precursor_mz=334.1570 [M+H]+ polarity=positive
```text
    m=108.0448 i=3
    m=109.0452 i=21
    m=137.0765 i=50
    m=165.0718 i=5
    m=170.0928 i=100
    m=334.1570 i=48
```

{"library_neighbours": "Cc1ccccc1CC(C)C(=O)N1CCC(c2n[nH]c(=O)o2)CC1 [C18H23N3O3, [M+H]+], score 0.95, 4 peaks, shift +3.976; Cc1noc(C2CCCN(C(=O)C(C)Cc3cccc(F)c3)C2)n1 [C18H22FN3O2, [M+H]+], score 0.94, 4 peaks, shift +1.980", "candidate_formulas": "C10H26ClFN5O2P (+0.2 ppm), C17H20FN3O3 (+2.6 ppm), C11H22F3N3O5 (-4.3 ppm), C11H21FN7O2P (+5.7 ppm); 49 CHNOPSFCl formulas within 10 ppm", "formula": "C17H20FN3O3", "fragments": "170.0928 C7H12N3O2+, 137.0765 C9H10F+, 109.0452 C7H6F+", "smiles": "c1(C2CCN(C(=O)C(C)Cc3ccccc3F)CC2)n[nH]c(=O)o1", "instrument": "Bruker timsTOF Pro 2", "collision_energy": "20 eV", "ccs": "175.4"}
